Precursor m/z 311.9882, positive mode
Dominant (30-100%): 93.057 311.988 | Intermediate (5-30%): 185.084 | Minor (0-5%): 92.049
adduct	[M+H]+
formula	C12H10INO
fragments	185.084 C12H11NO+, 93.057 C6H7N+
neutral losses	I (an iodine radical) to 185.084
groups	benzene ring; pyridine
smiles	Ic1ccc(OCc2cccnc2)cc1
name	3-(4-iodophenoxymethyl)pyridine
instrument	Orbitrap ID-X
collision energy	15% (normalized)
